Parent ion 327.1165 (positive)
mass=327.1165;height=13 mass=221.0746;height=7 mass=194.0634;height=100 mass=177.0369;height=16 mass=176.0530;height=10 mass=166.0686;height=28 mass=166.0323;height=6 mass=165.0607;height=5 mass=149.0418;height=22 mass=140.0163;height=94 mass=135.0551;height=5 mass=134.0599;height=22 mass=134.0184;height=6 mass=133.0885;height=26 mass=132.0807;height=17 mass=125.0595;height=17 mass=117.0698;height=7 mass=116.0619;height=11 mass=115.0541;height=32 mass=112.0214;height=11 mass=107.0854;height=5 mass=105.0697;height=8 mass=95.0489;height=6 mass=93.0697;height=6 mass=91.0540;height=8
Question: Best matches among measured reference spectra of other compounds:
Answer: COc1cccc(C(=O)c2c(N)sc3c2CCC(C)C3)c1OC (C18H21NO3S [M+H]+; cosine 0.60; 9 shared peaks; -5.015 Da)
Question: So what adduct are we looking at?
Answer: [M+H]+
Question: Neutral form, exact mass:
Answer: 326.1089
Question: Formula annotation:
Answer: C18H18N2O2S
Question: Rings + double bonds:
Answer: 11
Question: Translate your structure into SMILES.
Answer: C1CCCc2c(sc3ncnc(Oc4cccc(OC)c4)c23)C1
Question: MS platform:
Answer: Orbitrap ID-X
Question: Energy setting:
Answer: NCE 60
